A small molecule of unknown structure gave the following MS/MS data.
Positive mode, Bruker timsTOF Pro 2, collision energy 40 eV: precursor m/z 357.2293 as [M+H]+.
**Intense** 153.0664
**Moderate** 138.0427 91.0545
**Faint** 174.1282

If [M+H]+ is correct, the neutral compound is 357.2293 - 1.0073 = 356.2220 Da.
Mass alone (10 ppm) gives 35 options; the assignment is C20H28N4O2, error +2.2 ppm, RDBE 9.
Main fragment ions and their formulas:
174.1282 C12H16N+, loss of C8H13N3O2
153.0664 C7H9N2O2+, loss of C13H20N2
138.0427 C6H6N2O2+, loss of C14H23N2
91.0545 C7H7+, loss of C13H22N4O2; benzyl/tropylium
The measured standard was N-(1-benzylpiperidin-4-yl)-5-methoxy-N,1,3-trimethyl-1H-pyrazole-4-carboxamide (C20H28N4O2), SMILES COc1c(C(=O)N(C)C2CCN(Cc3ccccc3)CC2)c(C)nn1C.
